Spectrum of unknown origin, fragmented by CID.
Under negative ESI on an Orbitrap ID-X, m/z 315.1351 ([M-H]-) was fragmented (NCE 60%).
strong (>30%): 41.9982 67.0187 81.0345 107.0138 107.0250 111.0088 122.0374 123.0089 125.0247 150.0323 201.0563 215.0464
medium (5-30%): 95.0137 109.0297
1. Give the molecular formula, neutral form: C17H20N2O4
2. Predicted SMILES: COc1cc(C(=O)NN=Cc2ccc(C)o2)ccc1OC(C)C
